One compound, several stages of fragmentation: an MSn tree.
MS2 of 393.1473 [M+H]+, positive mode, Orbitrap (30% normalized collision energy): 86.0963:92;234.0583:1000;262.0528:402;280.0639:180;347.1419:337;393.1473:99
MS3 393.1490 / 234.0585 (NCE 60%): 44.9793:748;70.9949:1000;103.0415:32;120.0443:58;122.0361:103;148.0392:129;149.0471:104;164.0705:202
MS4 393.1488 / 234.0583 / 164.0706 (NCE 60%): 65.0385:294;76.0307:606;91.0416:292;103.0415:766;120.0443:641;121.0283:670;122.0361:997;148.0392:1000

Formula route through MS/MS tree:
C19H25N2O5S+, minus C7H13NO3 gives C12H12NO2S+
FORMULA	C19H24N2O5S
SMILES	COc1cccc(-c2nc(CC(=O)NC(CC(C)C)C(=O)O)cs2)c1OC
